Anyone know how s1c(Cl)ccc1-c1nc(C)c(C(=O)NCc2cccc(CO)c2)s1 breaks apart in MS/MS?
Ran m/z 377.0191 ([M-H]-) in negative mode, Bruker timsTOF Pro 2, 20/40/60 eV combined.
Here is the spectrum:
70.9965 = 632,
132.0458 = 114 C8H6NO-,
134.0610 = 21 C8H8NO-,
144.0455 = 40 C9H6NO-,
160.0408 = 214,
162.0562 = 590 C9H8NO2-,
177.9793 = 46 C8H4NS2-,
213.9559 = 1000 C8H5ClNS2-,
377.0197 = 46 C17H14ClN2O2S2-
Collision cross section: 195.7
